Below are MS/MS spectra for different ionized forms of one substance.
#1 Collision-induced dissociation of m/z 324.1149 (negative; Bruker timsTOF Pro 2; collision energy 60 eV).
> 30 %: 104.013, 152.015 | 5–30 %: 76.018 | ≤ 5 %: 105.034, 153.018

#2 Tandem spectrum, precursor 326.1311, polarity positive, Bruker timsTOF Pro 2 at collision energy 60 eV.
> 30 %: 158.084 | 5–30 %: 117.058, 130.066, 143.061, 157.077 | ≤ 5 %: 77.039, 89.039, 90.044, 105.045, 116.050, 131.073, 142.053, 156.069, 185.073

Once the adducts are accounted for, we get 325.1222 from 324.1149 as [M-H]-, 325.1238 from 326.1311 as [M+H]+.
FORMULA: C18H16FN3O2
FRAGMENTS: from the [M+H]+ precursor, 158.084 C10H10N2+
SMILES: COc1ccc(NC(=O)c2ccc3nc(C)c(C)nc3c2)cc1F
